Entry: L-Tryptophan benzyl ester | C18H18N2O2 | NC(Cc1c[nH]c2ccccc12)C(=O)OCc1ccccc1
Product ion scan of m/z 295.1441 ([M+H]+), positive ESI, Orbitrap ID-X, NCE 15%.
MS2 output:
91.0540 41
130.0650 11
132.0806 3
188.0705 3
218.0964 6
222.1276 2
236.1070 2
278.1174 100
295.1442 6
